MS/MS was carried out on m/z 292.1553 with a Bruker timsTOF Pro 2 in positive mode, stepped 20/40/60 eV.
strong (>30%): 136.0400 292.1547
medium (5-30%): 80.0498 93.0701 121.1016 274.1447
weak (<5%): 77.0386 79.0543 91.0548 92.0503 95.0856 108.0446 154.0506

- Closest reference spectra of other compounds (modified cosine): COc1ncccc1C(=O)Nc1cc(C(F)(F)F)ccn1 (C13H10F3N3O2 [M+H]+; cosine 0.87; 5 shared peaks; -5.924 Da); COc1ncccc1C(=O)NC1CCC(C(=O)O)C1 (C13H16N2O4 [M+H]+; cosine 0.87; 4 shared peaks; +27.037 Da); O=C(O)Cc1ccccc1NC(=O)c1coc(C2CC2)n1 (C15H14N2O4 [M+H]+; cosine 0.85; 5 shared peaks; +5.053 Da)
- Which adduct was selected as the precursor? [M+H]+
- If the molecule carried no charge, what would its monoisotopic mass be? 291.1471
- Determine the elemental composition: C16H21NO4
- Deduce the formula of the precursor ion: C16H22NO4+
- Main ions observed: 274.1447 C16H20NO3+, 154.0506 C7H8NO3+, 136.0400 C7H6NO2+, 121.1016 C9H13+, 108.0446 C6H6NO+, 93.0701 C7H9+, 80.0498 C5H6N+, 79.0543 C6H7+
- Which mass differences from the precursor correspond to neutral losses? H2O (water) to 274.1447
- What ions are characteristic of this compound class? 77.0386 = phenyl
- What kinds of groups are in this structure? carboxylic acid; amide; phenol; benzene ring
- Structure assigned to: 4-(3-cyclohexylpropanamido)-2-hydroxybenzoic acid
- Candidate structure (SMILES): c1cc(NC(=O)CCC2CCCCC2)cc(O)c1C(=O)O
